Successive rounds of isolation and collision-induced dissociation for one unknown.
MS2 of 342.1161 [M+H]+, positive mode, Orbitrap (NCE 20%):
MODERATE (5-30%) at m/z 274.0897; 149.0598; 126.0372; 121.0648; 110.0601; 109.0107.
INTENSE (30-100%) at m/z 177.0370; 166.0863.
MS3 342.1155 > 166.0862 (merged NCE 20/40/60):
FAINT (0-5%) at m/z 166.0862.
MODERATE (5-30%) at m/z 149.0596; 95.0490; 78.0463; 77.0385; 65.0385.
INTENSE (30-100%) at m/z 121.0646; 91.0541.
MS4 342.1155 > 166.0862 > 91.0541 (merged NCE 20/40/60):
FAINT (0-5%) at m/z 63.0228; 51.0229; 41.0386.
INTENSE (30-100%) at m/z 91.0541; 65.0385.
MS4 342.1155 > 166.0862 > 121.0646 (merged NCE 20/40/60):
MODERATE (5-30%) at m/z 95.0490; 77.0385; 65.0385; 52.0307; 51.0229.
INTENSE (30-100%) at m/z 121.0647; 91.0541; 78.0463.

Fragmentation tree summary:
C19H20NO3S+ -(C10H8OS)-> C9H12NO2+ -(C2H5NO2)-> C7H7+
C19H20NO3S+ -(C10H8OS)-> C9H12NO2+ -(CH3NO)-> C8H9O+
Formula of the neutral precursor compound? C19H19NO3S
Annotated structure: COc1cccc(CC(=O)NCC(c2ccco2)c2cccs2)c1
